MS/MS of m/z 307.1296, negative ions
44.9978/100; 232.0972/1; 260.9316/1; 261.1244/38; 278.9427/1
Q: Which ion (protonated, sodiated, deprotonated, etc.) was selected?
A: [M+HCOO]-
Q: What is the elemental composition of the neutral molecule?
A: C14H18N2O3
Q: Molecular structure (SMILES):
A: COc1cccc(CNC(=O)C2CCC(=O)NC2)c1
Q: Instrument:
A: Orbitrap ID-X
Q: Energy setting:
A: NCE 20%
